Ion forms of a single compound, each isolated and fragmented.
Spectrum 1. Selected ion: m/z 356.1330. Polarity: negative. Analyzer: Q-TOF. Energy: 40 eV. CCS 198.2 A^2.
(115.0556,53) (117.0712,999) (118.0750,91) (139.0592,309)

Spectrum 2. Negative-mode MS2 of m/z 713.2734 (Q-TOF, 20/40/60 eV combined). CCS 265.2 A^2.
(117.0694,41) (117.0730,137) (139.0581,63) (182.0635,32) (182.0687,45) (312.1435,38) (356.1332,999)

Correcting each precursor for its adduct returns 357.1403 from 356.1330 as [M-H]-; 357.1403 from 713.2734 as [2M-H]-.
{"formula": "C20H23NO3S", "fragments": "from the [M-H]- precursor, 139.0592 C8H11S-; 117.0712 C9H9-; 115.0556 C9H7-", "smiles": "CCCc1cc(C(=O)N2CC(C(=O)O)C(c3ccccc3)C2)sc1C"}
